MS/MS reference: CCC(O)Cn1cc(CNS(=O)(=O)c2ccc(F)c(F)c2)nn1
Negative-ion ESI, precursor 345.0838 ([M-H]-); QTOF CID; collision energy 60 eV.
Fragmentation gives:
**small peaks (up to 5%)** 93.0142
**mid-size peaks (5 to 30%)** 128.0315, 87.0101, 191.9946, 129.0152
**big peaks (over 30%)** 113.0191
